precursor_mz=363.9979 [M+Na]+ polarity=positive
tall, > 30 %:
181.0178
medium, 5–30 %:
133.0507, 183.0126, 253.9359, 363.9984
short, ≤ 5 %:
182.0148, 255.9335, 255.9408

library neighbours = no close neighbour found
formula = C14H16BrNO2S
precursor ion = C14H16BrNNaO2S+
fragments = 181.0178 C6H8NNaO2S+, 133.0507 C6H8NNaO+
smiles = Cc1cc(Br)ccc1CS(=O)Cc1nc(C)c(C)o1
instrument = Bruker timsTOF Pro 2
collision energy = stepped 20/40/60 eV
ccs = 174.6
